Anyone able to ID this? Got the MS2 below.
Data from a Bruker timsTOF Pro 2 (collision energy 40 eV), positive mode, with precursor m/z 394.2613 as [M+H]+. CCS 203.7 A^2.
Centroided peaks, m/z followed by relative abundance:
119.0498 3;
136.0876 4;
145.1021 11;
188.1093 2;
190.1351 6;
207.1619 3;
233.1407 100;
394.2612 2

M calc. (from [M+H]+): 394.2613 - 1.0073 = 393.2540 Da
Accurate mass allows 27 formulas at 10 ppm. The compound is C23H31N5O (+3.0 ppm, 11 rings plus double bonds).
Key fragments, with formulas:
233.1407 C12H17N4O+, loss of C11H15N
190.1351 C11H16N3+, loss of C12H16N2O
145.1021 C11H13+, loss of C12H19N5O
136.0876 C7H10N3+, loss of C16H22N2O
Substructures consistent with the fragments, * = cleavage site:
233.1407 *C(=O)NC1CCN(c2cc(CC)ncn2)CC1
190.1351 *C1CCN(c2cc(CC)ncn2)CC1
145.1021 *CCCC(*)c1cccc(C)c1
Identified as CCc1cc(N2CCC(NC(=O)N3CCCC3c3cccc(C)c3)CC2)ncn1 (molecular formula C23H31N5O).
